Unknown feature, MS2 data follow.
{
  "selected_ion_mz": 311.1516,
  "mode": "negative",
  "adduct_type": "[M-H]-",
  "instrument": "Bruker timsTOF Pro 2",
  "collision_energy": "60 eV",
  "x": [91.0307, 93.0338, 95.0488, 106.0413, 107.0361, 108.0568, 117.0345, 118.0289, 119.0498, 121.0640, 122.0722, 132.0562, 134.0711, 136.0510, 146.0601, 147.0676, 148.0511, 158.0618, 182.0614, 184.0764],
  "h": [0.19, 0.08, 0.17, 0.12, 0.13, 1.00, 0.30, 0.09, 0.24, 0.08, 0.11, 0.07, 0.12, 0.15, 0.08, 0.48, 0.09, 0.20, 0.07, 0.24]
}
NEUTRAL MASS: 312.1586
PRECURSOR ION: C17H19N4O2-
FRAGMENTS: 147.0676 C7H7N4-, 117.0345 C8H5O-, 108.0568 C5H6N3-
FORMULA: C17H20N4O2
RDBE: 10
GROUPS: methoxy; tertiary amine; benzene ring; pyrrolidine; furan
SMILES: C1C(OC)CN(Cc2coc3ccccc23)C1c1nc(C)n[nH]1
